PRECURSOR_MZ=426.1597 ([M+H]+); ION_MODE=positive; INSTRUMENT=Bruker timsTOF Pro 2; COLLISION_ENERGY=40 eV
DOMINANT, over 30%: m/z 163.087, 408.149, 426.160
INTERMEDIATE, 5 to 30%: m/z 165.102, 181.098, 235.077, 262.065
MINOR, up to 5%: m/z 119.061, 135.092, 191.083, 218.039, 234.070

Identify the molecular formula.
C21H23N5O3S
Deduced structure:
O=C(Nc1ccc2nc(N3CCOCC3)sc2c1)c1cc(N2CCOCC2)ccn1
